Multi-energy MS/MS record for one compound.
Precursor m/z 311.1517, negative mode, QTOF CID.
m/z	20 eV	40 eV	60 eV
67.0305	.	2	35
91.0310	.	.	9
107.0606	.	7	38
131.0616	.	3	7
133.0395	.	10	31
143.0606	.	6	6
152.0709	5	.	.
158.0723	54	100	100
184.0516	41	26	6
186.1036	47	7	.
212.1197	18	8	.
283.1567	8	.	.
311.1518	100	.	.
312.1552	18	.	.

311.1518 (C17H19N4O2-) is most intense at low collision energy but is overtaken by 158.0723 (C9H8N3-) at high collision energy.
1. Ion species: [M-H]-
2. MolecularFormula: C17H20N4O2
3. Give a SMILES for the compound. CC(=C)CN(CC)C(=O)C(=O)Nc1cccc(-n2ccnc2)c1
